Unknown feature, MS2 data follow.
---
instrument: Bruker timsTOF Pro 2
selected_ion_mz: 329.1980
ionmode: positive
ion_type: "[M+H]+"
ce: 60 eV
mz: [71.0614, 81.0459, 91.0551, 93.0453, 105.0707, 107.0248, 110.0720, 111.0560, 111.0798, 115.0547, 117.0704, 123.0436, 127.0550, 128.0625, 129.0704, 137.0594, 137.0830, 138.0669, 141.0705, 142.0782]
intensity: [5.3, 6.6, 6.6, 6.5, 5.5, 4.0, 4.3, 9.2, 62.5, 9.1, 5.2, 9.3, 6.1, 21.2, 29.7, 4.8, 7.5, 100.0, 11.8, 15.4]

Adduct [M+H]+ -> M = 329.1980 - 1.0073 = 328.1907 Da
30 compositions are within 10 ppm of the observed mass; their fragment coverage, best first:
C18H24N4O2 +2.4 ppm, 100%
C11H21FN10O +7.1 ppm, 95%
C15H25FN4O3 -1.1 ppm, 83%
Highest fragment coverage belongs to C18H24N4O2, which deviates by +2.4 ppm and has RDBE 9.
Reading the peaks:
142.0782 C11H10+, loss of C7H15N4O2
141.0705 C11H9+, loss of C7H16N4O2
138.0669 C6H8N3O+, loss of C12H17NO
129.0704 C10H9+, loss of C8H16N4O2
128.0625 C10H8+, loss of C8H17N4O2
Likely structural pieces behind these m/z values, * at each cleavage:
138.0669 *C(=O)c1c(C)nn(C)c1N
Spectrum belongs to 5-amino-N-[(1-ethyl-3,4-dihydro-1H-2-benzopyran-1-yl)methyl]-1,3-dimethyl-1H-pyrazole-4-carboxamide (C18H24N4O2); structure given as CCC1(CNC(=O)c2c(C)nn(C)c2N)OCCc2ccccc21.
